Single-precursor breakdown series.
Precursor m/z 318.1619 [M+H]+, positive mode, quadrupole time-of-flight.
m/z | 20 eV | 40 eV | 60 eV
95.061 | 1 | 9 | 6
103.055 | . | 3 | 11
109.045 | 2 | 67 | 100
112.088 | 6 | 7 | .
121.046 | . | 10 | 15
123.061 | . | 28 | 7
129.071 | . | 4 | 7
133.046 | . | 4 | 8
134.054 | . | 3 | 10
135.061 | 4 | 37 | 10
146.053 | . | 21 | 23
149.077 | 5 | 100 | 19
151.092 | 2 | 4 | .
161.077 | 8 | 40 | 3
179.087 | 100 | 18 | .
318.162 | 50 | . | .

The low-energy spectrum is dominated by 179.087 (C11H12FO+), the high-energy spectrum by 109.045 (C7H6F+).
- Main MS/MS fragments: 179.087 C11H12FO+; 161.077 C11H10F+; 149.077 C10H10F+; 146.053 C10H7F+; 135.061 C9H8F+; 134.054 C9H7F+; 123.061 C8H8F+; 121.046 C8H6F+
- Best-fit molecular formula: C17H20FN3O2
- Annotated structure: O=C(NCCc1cn[nH]c1)C1(c2cccc(F)c2)CCOCC1
- Identify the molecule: 4-(3-fluorophenyl)-N-[2-(1H-pyrazol-4-yl)ethyl]oxane-4-carboxamide
